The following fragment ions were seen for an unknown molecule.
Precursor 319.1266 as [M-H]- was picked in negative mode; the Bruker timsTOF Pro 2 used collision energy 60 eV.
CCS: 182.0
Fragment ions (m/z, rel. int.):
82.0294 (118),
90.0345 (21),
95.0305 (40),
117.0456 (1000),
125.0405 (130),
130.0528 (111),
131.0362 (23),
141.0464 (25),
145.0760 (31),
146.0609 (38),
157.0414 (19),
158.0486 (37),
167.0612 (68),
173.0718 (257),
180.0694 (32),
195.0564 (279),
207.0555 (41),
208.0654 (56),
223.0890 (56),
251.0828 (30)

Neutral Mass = 320.1336
Precursor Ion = C17H17F2N2O2-
Formula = C17H18F2N2O2
Smiles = Cc1coc(-c2cccc(NC(=O)CC3CCCC3(F)F)c2)n1
Name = 2-(2,2-difluorocyclopentyl)-N-[3-(4-methyl-1,3-oxazol-2-yl)phenyl]acetamide
